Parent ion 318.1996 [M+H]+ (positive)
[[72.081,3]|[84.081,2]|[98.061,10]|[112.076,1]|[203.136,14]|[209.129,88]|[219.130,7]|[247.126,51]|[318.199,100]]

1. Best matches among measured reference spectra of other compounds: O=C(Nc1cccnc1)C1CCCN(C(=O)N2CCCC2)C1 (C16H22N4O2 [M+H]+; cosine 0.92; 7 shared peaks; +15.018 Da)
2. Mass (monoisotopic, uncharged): 317.1915
3. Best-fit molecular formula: C15H25F2N3O2
4. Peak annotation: 247.126 C11H17F2N2O2+; 219.130 C10H17F2N2O+; 209.129 C11H17N2O2+; 203.136 C10H17F2N2+; 98.061 C5H8NO+
5. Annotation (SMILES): CCC(NC(=O)C1CCCN(C(=O)N2CCCC2)C1)C(F)F
6. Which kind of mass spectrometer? Bruker timsTOF Pro 2
7. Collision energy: 20 eV
8. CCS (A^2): 173.2
